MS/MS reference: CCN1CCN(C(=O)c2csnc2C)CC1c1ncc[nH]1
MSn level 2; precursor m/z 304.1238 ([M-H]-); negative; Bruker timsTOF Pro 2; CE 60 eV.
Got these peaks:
80.0384	15
81.0459	20
91.0302	9
92.0260	20
93.0454	26
98.0070	39
105.0336	11
106.0421	21
107.0490	70
117.0442	13
120.0565	9
122.0718	24
136.0879	23
149.0175	35
151.0980	13
179.1300	100
CCS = 167.8
